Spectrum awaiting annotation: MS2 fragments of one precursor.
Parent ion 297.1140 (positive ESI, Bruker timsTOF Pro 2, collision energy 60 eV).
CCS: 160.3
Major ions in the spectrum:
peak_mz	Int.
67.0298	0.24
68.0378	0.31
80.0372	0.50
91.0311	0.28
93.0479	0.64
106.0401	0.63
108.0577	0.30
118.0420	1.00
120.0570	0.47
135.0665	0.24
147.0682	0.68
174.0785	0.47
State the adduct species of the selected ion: [M+H]+
Neutral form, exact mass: 296.1055
Which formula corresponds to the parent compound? C11H16N6O2S
Ring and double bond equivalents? 7
Structure, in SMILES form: c1ncc(-n2cccn2)nc1NCCNS(=O)(=O)CC
